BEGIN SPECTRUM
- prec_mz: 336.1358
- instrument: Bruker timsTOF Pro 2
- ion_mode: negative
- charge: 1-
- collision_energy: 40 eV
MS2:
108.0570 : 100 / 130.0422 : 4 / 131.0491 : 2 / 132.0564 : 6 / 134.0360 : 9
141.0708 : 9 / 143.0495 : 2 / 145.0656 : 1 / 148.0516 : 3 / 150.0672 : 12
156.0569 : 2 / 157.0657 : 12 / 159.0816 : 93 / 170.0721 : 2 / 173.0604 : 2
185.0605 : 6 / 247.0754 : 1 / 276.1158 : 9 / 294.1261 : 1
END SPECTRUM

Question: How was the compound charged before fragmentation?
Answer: [M-H]-
Question: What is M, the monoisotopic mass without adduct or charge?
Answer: 337.1426
Question: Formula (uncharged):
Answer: C19H19N3O3
Question: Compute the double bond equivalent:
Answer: 12
Question: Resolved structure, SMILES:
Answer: CC(=O)Nc1cccnc1NC(=O)C1CC12CCOc1ccccc12
